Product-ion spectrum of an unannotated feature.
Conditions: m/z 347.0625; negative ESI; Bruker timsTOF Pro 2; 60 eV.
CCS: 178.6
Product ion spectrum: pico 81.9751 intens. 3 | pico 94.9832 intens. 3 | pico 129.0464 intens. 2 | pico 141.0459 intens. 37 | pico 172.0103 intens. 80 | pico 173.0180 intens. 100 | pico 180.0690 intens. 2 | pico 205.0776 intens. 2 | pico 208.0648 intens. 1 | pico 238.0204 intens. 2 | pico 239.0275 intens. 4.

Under [M-H]-, neutral M equals 347.0625 + 1.0073 = 348.0698 Da.
With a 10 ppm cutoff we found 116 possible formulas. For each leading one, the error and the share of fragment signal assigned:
C16H17N2O3PS +0.1 ppm, 100%
C17H17ClN2O2S -0.4 ppm, 100%
C15H11ClF2N6 -1.2 ppm, 100%
C15H19ClFO4P +1.2 ppm, 100%
Tie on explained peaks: C17H17ClN2O2S vs C15H11ClF2N6. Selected C17H17ClN2O2S at -0.4 ppm, RDBE 10.
What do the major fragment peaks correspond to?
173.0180 C9H5N2S-, loss of C8H11ClO2
172.0103 C9H4N2S-, loss of C8H12ClO2
141.0459 C9H5N2-, loss of C8H11ClO2S
Which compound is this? rac-(2R,3S)-N-[2-(5-chlorothiophen-2-yl)pyridin-3-yl]-2-cyclopropyloxolane-3-carboxamide, C17H17ClN2O2S, SMILES O=C(Nc1cccnc1-c1ccc(Cl)s1)C1CCOC1C1CC1.
